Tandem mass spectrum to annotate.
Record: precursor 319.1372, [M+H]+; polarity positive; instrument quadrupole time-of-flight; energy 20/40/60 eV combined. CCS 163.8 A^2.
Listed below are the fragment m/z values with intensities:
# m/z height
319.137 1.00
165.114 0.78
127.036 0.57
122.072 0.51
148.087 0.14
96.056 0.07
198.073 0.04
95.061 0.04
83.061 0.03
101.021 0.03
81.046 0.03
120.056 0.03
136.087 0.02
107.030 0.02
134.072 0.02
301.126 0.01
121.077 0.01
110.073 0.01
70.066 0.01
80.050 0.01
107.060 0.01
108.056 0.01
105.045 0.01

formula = C16H16F2N4O
smiles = n1cccc(N2CCN(C(=O)Cc3ccc(F)c(F)c3)CC2)n1
